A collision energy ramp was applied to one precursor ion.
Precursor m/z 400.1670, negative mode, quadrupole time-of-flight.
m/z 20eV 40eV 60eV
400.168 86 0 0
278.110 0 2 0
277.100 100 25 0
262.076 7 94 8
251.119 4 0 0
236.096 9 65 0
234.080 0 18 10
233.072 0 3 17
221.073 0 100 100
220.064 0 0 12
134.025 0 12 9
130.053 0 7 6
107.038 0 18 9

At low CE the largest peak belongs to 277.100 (C17H13N2O2-); by high CE, 221.073 (C14H9N2O-) is largest.
What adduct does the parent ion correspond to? [M-H]-
Assigned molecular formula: C24H23N3O3
Enter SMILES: COc1ccc(Cc2nc3ccccc3n2CC(=O)Nc2ccccc2OC)cc1
